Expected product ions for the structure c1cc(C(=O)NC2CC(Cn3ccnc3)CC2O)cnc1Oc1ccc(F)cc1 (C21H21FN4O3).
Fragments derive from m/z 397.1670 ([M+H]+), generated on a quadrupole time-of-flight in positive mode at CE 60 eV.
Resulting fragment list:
abundant (>30%): 216.046 [C12H7FNO2+] / 188.052 [C11H7FNO+] / 160.057 [C10H7FN+] / 133.046 | less abundant (5-30%): 122.041 / 95.014 / 148.056 / 233.072 [C12H10FN2O2+] / 140.051 | low abundance (<5%): 95.030 [C6H4F+] / 97.065 [C6H9O+] / 77.040 / 79.055
CCS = 208.6
